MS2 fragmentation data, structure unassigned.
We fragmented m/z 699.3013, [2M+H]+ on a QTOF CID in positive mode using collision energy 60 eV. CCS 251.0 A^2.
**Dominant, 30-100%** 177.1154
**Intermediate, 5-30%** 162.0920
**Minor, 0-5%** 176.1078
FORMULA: C17H23N3O3S
SMILES: COc1ccc(C)c2c1N(S(=O)(=O)c1cn(C(C)C)cn1)CCC2
